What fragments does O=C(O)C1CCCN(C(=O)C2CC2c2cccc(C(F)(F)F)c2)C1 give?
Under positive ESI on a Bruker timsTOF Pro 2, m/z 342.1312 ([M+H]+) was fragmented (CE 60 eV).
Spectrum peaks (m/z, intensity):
strong (>30%): 84.081 [C5H10N+] 115.055 116.062 [C9H8+] 144.058 [C10H8O+] 145.045 [C10H6F+] 164.044 165.051 [C10H7F2+] 193.047 195.043 [C11H6F3+]
medium (5-30%): 112.076 [C6H10NO+] 127.055 [C10H7+] 159.042 [C8H6F3+]
CCS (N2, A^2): 174.0
